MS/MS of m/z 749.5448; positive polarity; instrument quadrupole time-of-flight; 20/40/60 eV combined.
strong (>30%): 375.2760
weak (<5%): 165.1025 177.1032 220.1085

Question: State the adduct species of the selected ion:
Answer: [2M+H]+
Question: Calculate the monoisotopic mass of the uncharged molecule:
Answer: 374.2682
Question: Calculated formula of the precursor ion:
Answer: C42H69N8O4+
Question: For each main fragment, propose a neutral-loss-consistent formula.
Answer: 375.2760 C21H35N4O2+; 177.1032 C10H13N2O+
Question: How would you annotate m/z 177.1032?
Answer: C10H13N2O+
Question: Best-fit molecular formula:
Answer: C21H34N4O2
Question: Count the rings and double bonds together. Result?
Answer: 7
Question: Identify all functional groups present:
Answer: urea; pyridine; morpholine
Question: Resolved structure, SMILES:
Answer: CC1(C)CCC(C)(CNC(=O)NCc2ccc(N3CCOCC3)nc2)CC1
